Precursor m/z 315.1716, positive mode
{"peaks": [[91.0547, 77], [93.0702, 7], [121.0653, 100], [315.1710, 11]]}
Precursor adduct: [M+H]+
Top-ranked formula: C18H22N2O3
Key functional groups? amide, methoxy, secondary amine, benzene ring, piperidine, furan
What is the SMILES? COc1ccccc1CNC1CCN(C(=O)c2ccco2)CC1
Which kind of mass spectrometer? Bruker timsTOF Pro 2
CE: stepped 20/40/60 eV
